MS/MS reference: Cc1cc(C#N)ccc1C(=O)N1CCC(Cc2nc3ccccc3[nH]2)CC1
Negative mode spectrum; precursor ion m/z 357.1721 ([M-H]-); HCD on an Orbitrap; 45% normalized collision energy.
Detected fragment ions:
mass/charge|Rel. Int.
41.9981|100
197.1078|98
185.1079|72
159.0558|33
130.0532|25
116.0501|23
195.0922|8
131.0610|7
170.0844|7
357.1712|4
